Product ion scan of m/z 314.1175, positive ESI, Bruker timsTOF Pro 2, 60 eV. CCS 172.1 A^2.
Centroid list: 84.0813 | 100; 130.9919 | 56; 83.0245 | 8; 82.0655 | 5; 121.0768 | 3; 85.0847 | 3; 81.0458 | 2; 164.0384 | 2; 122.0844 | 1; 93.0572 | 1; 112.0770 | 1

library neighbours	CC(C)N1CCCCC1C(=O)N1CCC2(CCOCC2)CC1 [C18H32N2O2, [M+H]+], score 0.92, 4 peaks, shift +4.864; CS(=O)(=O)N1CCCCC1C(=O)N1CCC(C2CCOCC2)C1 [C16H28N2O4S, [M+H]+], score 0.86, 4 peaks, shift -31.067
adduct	[M+H]+
formula	C13H19N3O4S
precursor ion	C13H20N3O4S+
rdbe	6
smiles	CC1(C(=O)O)CCCN1S(=O)(=O)c1cnn(C2CCC2)c1
